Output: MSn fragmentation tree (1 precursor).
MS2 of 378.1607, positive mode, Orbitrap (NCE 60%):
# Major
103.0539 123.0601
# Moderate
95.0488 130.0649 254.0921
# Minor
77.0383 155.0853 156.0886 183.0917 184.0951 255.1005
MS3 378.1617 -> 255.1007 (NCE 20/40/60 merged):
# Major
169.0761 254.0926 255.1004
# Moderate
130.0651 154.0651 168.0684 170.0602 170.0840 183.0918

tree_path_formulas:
C22H21FN3O2+ -(C8H8F)-> C14H13N3O2+
Precursor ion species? [M+H]+
What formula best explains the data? C22H20FN3O2
What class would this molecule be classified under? Carboxylic acids and derivatives / Amino acids, peptides, and analogues
SMILES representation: Cc1[nH]c2ccccc2c1C1=C(NCCc2ccc(F)cc2)C(=O)N(C)C1=O
Compound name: IM-12
